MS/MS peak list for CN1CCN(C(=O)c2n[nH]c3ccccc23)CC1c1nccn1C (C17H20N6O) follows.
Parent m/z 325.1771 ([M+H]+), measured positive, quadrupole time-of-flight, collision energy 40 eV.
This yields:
#m/z  Relative intensity  Ion
83.0604  34  C4H7N2+
97.0764  19  C5H9N2+
98.0842  100  C5H10N2+
131.0608  5  C8H7N2+
145.0403  36  C8H5N2O+
200.0823  3  C11H10N3O+
243.1246  46  C13H15N4O+
CCS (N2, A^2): 175.2
